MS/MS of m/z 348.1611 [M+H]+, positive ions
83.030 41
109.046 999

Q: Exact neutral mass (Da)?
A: 347.1533
Q: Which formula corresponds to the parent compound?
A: C19H22FNO4
Q: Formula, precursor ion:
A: C19H23FNO4+
Q: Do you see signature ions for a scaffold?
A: 109.046 = fluorobenzyl
Q: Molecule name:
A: 3-{4-[(4-fluorophenyl)methoxy]piperidine-1-carbonyl}bicyclo[1.1.1]pentane-1-carboxylic acid
Q: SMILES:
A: O=C(O)C12CC(C(=O)N3CCC(OCc4ccc(F)cc4)CC3)(C1)C2
Q: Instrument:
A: Bruker timsTOF Pro 2
Q: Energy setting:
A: 40 eV
Q: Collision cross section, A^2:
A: 188.9
